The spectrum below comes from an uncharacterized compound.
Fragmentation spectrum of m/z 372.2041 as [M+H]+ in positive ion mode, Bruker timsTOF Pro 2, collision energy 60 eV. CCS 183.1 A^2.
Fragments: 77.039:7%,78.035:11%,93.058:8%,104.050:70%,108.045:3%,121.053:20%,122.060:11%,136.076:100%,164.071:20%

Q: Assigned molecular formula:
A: C19H25N5O3
Q: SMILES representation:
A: COc1cccc(CCC(=O)N2CCC(C3CC3)C2c2n[nH]c(=O)n2C)n1
